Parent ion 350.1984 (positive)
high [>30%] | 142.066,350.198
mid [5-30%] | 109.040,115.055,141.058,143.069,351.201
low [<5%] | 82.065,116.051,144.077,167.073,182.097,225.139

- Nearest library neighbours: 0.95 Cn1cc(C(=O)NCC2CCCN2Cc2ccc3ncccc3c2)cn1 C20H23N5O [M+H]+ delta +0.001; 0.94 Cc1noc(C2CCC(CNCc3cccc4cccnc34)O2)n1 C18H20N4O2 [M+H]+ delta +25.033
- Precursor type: [M+H]+
- Possible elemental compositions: C20H23N5O (+2.5 ppm), C12H27F4N5S (-3.5 ppm), C11H26F3N5O4 (-7.3 ppm), C18H33Cl2NO (-8.0 ppm); 27 CHNOPSFCl formulas within 10 ppm
- Neutral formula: C20H23N5O
- Groups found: amide, tertiary amine, benzene ring, pyridine, piperidine, pyrazole
- What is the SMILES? Cn1cc(C(=O)NC2CCN(Cc3cccc4cccnc34)CC2)cn1
- Compound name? 1-methyl-N-{1-[(quinolin-8-yl)methyl]piperidin-4-yl}-1H-pyrazole-4-carboxamide
- Instrument: Bruker timsTOF Pro 2
- Energy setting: 20/40/60 eV combined
- CCS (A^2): 187.9
